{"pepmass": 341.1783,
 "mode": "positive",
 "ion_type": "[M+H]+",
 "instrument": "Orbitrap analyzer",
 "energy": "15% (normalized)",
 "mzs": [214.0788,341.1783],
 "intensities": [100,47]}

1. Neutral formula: C16H22F2N4O2
2. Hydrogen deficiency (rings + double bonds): 7
3. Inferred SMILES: C1(C(F)F)CC(C)Nc2c(C(=O)N3CCOC4CCCC43)cnn21
